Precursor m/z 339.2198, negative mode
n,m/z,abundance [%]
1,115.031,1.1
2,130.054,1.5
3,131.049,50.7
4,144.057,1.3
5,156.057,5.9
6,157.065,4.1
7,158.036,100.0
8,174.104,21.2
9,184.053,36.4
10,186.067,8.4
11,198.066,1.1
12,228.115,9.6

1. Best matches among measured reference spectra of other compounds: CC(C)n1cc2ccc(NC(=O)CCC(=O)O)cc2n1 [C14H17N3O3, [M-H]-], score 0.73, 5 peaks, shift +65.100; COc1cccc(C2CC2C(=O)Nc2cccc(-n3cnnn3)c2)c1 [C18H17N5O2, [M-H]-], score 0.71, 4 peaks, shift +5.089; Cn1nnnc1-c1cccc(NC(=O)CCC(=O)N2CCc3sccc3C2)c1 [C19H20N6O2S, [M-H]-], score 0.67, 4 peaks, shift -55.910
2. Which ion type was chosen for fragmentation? [M-H]-
3. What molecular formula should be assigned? C20H28N4O
4. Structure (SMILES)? CC(C)n1ncc2ccc(NC(=O)C3CN(C4CCCCC4)C3)cc21
5. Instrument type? Bruker timsTOF Pro 2
6. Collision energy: 60 eV
7. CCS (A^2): 200.2
